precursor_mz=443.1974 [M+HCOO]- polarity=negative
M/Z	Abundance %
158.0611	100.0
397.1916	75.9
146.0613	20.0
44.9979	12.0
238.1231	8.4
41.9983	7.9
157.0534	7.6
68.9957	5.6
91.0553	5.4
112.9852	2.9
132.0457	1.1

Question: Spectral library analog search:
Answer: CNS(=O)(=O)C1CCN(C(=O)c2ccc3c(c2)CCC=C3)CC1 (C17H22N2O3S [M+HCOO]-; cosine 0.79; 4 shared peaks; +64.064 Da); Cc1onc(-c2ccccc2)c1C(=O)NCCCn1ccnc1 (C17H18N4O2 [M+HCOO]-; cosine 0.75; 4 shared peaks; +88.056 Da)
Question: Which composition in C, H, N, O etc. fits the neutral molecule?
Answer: C26H26N2O2
Question: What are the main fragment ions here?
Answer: 397.1916 C26H25N2O2-; 238.1231 C16H16NO-; 158.0611 C10H8NO-; 146.0613 C9H8NO-; 41.9983 CNO-
Question: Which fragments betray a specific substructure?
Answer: 41.9983 = cyanate
Question: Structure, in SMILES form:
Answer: CC(NC(=O)C(Cc1ccccc1)Cc1ccccc1)c1ccc2c(c1)CC(=O)N2
Question: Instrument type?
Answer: Orbitrap ID-X, MSn scans merged into one pseudo-MS2
Question: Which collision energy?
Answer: merged NCE 15/20/40/60
